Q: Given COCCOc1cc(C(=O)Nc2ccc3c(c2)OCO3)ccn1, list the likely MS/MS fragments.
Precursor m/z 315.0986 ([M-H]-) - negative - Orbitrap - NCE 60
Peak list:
large [30-100%]	134.0241
medium [5-30%]	93.0214, 94.0292, 107.0371, 106.0292, 41.9981, 78.0343, 227.0454
small [0-5%]	96.0085, 92.0499, 109.0163, 228.0529, 286.0952, 132.0085, 185.0476, 44.9977
